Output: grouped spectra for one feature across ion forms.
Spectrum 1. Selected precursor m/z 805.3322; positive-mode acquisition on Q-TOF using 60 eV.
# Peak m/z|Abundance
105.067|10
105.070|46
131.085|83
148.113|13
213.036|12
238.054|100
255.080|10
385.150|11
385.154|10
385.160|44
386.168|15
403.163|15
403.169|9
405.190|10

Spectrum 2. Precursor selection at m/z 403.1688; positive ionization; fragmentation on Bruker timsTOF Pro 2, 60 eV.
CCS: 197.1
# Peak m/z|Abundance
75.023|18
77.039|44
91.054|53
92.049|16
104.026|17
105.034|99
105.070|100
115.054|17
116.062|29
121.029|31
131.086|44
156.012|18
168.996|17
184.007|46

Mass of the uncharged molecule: 402.1625 from 805.3322 as [2M+H]+, 402.1615 from 403.1688 as [M+H]+.
Question: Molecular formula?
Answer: C21H26N2O4S
Question: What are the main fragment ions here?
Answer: from the [2M+H]+ precursor, 255.080 C11H15N2O3S+; 238.054 C11H12NO3S+; 148.113 C10H14N+; 131.085 C10H11+; 105.070 C8H9+
Question: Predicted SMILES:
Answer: Cc1ccccc1CC(CO)NC(=O)c1cccc(S(=O)(=O)NCC2CC2)c1
